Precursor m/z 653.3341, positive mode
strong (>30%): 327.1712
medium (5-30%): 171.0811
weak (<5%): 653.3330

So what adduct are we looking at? [2M+H]+. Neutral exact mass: 326.1630. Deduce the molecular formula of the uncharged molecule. C19H22N2O3. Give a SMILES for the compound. COc1cc(CNC(=O)C2CC(C)CC(=O)N2)cc2ccccc12. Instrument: Bruker timsTOF Pro 2. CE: 20 eV. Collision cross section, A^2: 240.0.
